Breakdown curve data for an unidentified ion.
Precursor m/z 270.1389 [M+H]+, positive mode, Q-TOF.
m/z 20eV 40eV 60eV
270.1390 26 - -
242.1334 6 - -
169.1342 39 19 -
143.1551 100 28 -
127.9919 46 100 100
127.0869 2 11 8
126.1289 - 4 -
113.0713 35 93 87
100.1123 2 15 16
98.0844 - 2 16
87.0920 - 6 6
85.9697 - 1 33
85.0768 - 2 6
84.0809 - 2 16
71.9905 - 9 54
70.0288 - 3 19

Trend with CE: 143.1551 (C8H19N2+) dominant early, 127.9919 (C3H2N3OS+) dominant late.
Question: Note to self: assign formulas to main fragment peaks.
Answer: 169.1342 C9H17N2O+; 143.1551 C8H19N2+; 127.9919 C3H2N3OS+; 127.0869 C6H11N2O+; 113.0713 C5H9N2O+; 100.1123 C6H14N+; 98.0844 C5H10N2+; 84.0809 C5H10N+
Question: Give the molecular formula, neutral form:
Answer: C11H19N5OS
Question: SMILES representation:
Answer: C(=O)(Nc1cnns1)N1CCN(C)CC1C(C)C
